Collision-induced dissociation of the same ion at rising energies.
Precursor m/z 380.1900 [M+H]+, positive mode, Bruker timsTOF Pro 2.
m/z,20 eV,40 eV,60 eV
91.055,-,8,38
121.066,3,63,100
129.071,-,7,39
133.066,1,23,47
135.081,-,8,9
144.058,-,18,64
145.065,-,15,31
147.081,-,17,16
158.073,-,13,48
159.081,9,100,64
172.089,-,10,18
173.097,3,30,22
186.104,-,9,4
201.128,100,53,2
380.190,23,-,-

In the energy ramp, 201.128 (C14H17O+) starts as the base peak and 121.066 (C8H9O+) ends as it.
formula: C20H29NO4S
smiles: N(C(=O)C1(c2ccc(OC)cc2)CC2(CCC2)C1)C(C)CCS(C)(=O)=O
